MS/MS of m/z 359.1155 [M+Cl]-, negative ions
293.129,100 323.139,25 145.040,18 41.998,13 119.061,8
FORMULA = C19H20N2O3
RDBE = 11
GROUPS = amide; benzene ring; pyridine
SMILES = O=C(Nc1cnc2c(c1)COCC2)c1cccc(C2CCOC2)c1
INSTRUMENT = Orbitrap ID-X
COLLISION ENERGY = NCE 60
